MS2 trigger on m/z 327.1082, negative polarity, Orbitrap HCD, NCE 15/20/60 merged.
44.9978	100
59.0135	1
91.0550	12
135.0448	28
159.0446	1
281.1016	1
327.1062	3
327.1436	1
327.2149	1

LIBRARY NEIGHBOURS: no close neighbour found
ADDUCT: [M+HCOO]-
NEUTRAL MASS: 282.1103
FORMULA: C14H18O6
PRECURSOR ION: C15H19O8-
FRAGMENTS: 135.0448 C8H7O2-, 91.0550 C7H7-, 44.9978 CHO2-
RDBE: 6
CLASS: Organooxygen compounds / Carbohydrates and carbohydrate conjugates
GROUPS: ester; alcohol; glycoside; benzene ring
SMILES: CC1OC(OC(=O)Cc2ccccc2)C(O)C(O)C1O
NAME: Phenylacetyl 6-deoxy-alpha-L-talopyranoside
MAIN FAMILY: Streptomycetaceae
